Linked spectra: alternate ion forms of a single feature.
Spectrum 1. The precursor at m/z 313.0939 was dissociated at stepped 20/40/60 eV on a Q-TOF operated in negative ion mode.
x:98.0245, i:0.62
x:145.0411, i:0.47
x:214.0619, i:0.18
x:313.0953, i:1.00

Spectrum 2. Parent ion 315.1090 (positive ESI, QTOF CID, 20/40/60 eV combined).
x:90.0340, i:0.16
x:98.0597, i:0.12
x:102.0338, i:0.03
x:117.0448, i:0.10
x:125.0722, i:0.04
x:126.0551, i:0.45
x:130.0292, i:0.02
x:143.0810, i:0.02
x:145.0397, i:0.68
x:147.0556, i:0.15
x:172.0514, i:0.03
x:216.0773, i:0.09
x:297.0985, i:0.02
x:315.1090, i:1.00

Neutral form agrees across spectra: 314.1012 from 313.0939 as [M-H]-; 314.1017 from 315.1090 as [M+H]+.
Q: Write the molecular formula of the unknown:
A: C15H14N4O4
Q: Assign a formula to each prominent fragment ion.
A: from the [M-H]- precursor, 214.0619 C11H8N3O2-; 145.0411 C8H5N2O-; 98.0245 C4H4NO2-
Q: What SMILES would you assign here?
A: c12ccccc1nc(C(=O)NCCN1C(=O)CCC1=O)[nH]c2=O
